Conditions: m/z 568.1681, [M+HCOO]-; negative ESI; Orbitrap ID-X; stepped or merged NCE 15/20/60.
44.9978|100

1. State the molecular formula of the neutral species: C28H27ClF5NO
2. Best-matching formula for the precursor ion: C29H28ClF5NO3-
3. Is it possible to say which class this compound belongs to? Diphenylmethanes
4. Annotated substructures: alcohol; tertiary amine; benzene ring; piperidine; trifluoromethyl; aryl fluoride; aryl chloride
5. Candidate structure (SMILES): OC1(c2ccc(Cl)c(C(F)(F)F)c2)CCN(CCCC(c2ccc(F)cc2)c2ccc(F)cc2)CC1
6. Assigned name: Penfluridol
